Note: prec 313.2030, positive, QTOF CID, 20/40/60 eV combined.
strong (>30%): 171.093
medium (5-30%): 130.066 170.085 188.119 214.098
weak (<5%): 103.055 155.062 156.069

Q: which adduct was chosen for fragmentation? [M+H]+
Monoisotopic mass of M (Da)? 312.1950
Which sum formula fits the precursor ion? C18H25N4O+
Major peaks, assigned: 214.098 C12H12N3O+, 188.119 C11H14N3+, 171.093 C11H11N2+, 170.085 C11H10N2+
Which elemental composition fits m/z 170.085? C11H10N2+
Single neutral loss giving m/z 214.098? C6H13N
Anyone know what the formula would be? C18H24N4O
Unsaturation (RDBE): 9
Which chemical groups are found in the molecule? urea, benzene ring, imidazole
Enter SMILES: Cn1ccnc1C(NC(=O)NC1CCCCC1)c1ccccc1
